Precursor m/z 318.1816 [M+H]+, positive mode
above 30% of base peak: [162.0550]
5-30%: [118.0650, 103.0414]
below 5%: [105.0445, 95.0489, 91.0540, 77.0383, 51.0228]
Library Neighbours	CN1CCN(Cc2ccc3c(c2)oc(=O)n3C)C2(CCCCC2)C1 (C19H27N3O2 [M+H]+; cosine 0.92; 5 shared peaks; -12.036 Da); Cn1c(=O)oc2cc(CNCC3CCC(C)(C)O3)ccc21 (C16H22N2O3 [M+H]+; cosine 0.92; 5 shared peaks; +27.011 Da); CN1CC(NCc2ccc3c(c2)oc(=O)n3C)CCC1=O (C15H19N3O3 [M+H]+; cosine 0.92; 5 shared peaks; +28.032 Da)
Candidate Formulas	C17H23N3O3 (+1.2 ppm), C14H27ClF3NO (+3.1 ppm), C13H27F3NO2P (+3.7 ppm); 13 CHNOPSFCl formulas within 5 ppm
Formula	C17H23N3O3
Fragments	162.0550 C9H8NO2+, 118.0650 C8H8N+, 103.0414 C7H5N+, 95.0489 C6H7O+, 91.0540 C7H7+
Smiles	CC(=O)NC1CCC(NCc2ccc3c(c2)oc(=O)n3C)CC1
Instrument	Orbitrap ID-X
Collision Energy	NCE 15/20/60 merged
